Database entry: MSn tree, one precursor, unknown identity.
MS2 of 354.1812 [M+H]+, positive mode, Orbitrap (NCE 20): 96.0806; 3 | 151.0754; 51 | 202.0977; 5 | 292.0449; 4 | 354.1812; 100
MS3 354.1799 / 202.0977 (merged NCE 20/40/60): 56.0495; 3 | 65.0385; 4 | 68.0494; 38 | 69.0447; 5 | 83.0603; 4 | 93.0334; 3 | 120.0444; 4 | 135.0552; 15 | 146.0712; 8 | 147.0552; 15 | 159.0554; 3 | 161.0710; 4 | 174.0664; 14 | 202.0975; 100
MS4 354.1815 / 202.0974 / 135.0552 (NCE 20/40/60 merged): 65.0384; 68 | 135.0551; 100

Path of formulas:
C20H24N3O3+, minus C9H12O2 gives C11H12N3O+, minus C4H5N gives C7H7N2O+
Question: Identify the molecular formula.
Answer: C20H23N3O3
Question: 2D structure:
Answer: COc1cc(CN2CCN(c3nc4ccccc4o3)CC2)cc(OC)c1
